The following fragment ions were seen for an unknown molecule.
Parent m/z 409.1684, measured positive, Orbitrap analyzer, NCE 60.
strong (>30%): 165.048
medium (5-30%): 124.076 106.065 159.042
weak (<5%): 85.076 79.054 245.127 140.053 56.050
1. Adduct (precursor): [M+H]+
2. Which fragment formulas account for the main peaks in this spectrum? 165.048 C8H9N2S+; 159.042 C8H6F3+; 106.065 C7H8N+
3. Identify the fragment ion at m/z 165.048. C8H9N2S+
4. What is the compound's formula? C20H23F3N4S
5. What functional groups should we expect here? tertiary amine; aniline nitrogen; benzene ring; pyridine; piperazine; trifluoromethyl
6. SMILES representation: c1(C(F)(F)F)ccc(CN2CCN(C(=S)Nc3cc(C)cc(C)n3)CC2)cc1
